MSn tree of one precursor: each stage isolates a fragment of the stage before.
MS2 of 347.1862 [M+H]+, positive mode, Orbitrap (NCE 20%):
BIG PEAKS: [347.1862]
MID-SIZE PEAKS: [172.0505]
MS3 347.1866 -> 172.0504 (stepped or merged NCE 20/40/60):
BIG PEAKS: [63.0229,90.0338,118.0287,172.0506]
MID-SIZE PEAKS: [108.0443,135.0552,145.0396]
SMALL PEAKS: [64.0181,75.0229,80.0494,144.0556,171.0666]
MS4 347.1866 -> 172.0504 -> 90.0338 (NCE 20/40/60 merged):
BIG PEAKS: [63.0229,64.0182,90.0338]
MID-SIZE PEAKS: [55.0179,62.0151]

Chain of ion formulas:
C21H23N4O+ -(C12H17N)-> C9H6N3O+ -(C3H2N2O)-> C6H4N+
Formula: C21H22N4O
Smiles: CC1(c2ccccc2)CCN(C(=O)c2ccc(-n3cncn3)cc2)CC1
